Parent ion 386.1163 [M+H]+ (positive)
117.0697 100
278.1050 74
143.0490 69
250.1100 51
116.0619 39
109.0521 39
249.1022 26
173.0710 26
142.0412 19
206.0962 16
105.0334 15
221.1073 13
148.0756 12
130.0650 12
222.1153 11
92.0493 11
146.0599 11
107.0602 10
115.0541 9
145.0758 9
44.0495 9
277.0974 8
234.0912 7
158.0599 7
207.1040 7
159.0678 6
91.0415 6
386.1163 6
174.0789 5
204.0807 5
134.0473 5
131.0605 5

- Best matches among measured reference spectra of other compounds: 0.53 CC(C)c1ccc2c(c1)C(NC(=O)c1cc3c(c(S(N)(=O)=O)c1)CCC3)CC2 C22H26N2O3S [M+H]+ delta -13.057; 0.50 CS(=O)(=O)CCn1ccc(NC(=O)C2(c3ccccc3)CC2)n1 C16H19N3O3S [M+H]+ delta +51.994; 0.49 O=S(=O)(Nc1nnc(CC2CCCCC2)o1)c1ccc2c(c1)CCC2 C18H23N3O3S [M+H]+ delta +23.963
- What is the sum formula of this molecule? C19H19N3O4S
- Main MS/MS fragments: 278.1050 C17H14N2O2+, 249.1022 C16H13N2O+, 173.0710 C10H9N2O+, 143.0490 C10H7O+, 142.0412 C10H6O+, 130.0650 C9H8N+, 105.0334 C7H5O+, 92.0493 C6H6N+
- Structurally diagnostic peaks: 105.0334 = benzoyl
- SMILES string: CN(C)S(=O)(=O)c1ccc(C(=O)NCc2ccnc(-c3ccco3)c2)cc1
- Which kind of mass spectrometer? Orbitrap ID-X
- Collision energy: NCE 60%
